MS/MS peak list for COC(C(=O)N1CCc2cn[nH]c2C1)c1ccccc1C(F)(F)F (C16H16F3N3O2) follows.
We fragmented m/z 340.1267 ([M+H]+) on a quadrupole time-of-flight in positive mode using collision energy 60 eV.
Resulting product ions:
n,M/Z,height,assignment
1,80.050,17,
2,95.061,24,
3,107.061,8,C6H7N2+
4,109.045,29,C7H6F+
5,122.072,41,C6H8N3+
6,127.036,8,C7H5F2+
7,154.046,8,
8,159.042,100,C8H6F3+
Collision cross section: 168.0
